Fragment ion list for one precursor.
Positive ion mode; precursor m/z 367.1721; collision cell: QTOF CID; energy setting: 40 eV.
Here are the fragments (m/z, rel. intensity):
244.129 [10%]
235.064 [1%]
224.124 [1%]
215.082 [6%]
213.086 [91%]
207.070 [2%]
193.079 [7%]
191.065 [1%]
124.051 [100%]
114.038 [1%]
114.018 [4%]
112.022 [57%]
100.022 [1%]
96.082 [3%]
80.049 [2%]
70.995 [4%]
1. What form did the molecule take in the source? [M+H]+
2. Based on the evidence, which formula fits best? C16H23FN6OS
3. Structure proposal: Cc1nc(CN2CC(F)CC2CN(C)C(=O)c2cnn(C)c2N)cs1
